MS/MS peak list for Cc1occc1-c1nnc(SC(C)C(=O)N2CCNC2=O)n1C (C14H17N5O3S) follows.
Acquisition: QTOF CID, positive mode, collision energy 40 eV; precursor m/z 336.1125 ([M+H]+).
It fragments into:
high [over 30%]: 87.0564 [C3H7N2O+], 99.0564 [C4H7N2O+], 141.0667 [C6H9N2O2+], 196.0547 [C8H10N3OS+]. mid [5 to 30%]: 108.0453 [C6H6NO+], 109.0295 [C6H5O2+], 177.0667, 222.0704 [C10H12N3OS+], 250.0652 [C11H12N3O2S+]. low [up to 5%]: 98.0609 [C5H8NO+], 149.0716.
